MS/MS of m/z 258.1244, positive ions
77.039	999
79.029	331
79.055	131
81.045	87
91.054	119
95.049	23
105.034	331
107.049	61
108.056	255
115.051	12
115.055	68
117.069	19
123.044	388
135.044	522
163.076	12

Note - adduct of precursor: [M+H]+. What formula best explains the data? C14H15N3O2. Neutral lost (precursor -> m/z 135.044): C6H9N3. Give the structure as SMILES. c1cnc(NCc2ccc3c(c2)OCCCO3)nc1. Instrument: Bruker timsTOF Pro 2. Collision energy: 60 eV. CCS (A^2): 157.7.
